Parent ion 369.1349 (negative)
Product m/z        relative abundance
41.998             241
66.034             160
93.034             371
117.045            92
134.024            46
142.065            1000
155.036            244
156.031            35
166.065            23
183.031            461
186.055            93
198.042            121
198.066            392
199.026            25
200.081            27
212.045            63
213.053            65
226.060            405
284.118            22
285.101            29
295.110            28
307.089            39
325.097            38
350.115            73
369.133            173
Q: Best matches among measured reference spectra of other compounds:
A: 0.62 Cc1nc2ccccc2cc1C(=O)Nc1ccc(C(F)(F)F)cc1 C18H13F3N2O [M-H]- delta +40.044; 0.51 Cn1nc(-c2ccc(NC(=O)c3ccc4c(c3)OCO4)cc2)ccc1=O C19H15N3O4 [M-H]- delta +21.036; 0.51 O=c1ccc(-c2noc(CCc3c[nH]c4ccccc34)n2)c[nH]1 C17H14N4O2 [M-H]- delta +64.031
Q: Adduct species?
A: [M-H]-
Q: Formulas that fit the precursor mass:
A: C15H28Cl2N2O4 (-1.2 ppm), C14H28ClFN4S2 (-1.7 ppm), C22H18N4O2 (-2.2 ppm); 45 CHNOPSFCl formulas within 5 ppm
Q: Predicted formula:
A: C22H18N4O2
Q: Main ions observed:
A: 226.060 C12H8N3O2-, 198.066 C11H8N3O-, 142.065 C10H8N-
Q: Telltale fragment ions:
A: 41.998 = cyanate
Q: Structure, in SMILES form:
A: c1(=O)ccc(-c2ccccc2NC(=O)c2ccc(-n3cccc3)cc2)nn1C
Q: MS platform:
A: Orbitrap ID-X
Q: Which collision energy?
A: NCE 45%
